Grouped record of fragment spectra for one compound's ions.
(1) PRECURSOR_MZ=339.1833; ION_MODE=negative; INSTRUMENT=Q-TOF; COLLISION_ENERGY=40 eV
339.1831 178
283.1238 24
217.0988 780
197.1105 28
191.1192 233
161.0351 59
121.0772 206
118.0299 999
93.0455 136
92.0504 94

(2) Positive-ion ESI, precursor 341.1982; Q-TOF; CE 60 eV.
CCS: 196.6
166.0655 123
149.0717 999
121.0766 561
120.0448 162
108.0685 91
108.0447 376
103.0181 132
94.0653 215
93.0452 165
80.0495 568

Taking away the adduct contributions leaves 340.1906 from 339.1833 as [M-H]-, 340.1909 from 341.1982 as [M+H]+.
{"formula": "C19H24N4O2", "fragments": "from the [M+H]+ precursor, 149.0717 C8H9N2O+, 121.0766 C7H9N2+, 94.0653 C6H8N+, 93.0452 C5H5N2+, 80.0495 C5H6N+", "smiles": "CCc1nc(C)ncc1C(=O)Nc1ccc(C(=O)NC(C)(C)C)cc1"}
